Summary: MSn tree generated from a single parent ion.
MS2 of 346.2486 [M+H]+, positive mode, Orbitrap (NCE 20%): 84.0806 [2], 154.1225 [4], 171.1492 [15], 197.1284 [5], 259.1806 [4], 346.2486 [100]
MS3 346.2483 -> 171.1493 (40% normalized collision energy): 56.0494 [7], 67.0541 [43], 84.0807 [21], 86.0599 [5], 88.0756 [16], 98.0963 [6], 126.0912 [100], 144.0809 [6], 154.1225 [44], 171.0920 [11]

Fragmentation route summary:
C20H32N3O2+ -(C11H13NO)-> C9H19N2O+
What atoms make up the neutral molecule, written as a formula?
C20H31N3O2
Compound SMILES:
CC(C)(C)c1ccc(NC(=O)NCC2(N3CCOCC3)CCC2)cc1
